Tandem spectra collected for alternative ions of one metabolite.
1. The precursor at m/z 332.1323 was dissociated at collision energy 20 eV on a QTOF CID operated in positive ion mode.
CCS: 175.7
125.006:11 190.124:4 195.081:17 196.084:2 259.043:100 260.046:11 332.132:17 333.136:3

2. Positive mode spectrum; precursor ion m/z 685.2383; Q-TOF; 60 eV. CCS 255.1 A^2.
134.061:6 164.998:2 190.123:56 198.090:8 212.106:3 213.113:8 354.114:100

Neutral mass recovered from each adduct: 331.1250 from 332.1323 as [M+H]+, 331.1245 from 685.2383 as [2M+Na]+.
1. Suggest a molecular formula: C18H21NO3S
2. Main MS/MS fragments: from the [2M+Na]+ precursor, 354.114 C18H21NNaO3S+; 198.090 C11H13NNaO+; 190.123 C12H16NO+; 134.061 C8H8NO+
3. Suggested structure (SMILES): CC(C)CNC(=O)c1ccccc1CS(=O)(=O)c1ccccc1
4. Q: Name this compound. 2-[(benzenesulfonyl)methyl]-N-(2-methylpropyl)benzamide
